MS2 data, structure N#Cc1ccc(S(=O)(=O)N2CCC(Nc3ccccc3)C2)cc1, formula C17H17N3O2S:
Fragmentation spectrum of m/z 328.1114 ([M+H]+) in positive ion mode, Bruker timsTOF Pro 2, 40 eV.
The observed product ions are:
Dominant [> 30 %]: [102.0345]
Intermediate [5–30 %]: [93.0582; 94.0657; 118.0659; 119.0737; 120.0808; 130.0408; 130.0661; 131.0733; 134.0847; 146.0973; 165.9969]
CCS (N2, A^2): 177.7
